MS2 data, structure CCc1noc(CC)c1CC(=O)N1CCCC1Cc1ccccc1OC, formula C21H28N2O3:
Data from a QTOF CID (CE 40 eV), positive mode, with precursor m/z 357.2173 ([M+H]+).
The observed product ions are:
82.0655 (6) (C5H8N+)
84.0812 (4) (C5H10N+)
91.0547 (39) (C7H7+)
93.0704 (10) (C7H9+)
110.0603 (75) (C6H8NO+)
110.0967 (4) (C7H12N+)
121.0651 (100) (C8H9O+)
127.0873 (5)
138.0916 (59) (C8H12NO+)
143.0860 (6) (C11H11+)
147.0810 (10) (C10H11O+)
160.0886 (6) (C11H12O+)
166.0866 (11) (C9H12NO2+)
175.1114 (24) (C12H15O+)
192.1387 (30) (C12H18NO+)
218.1178 (7) (C13H16NO2+)
CCS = 269.6
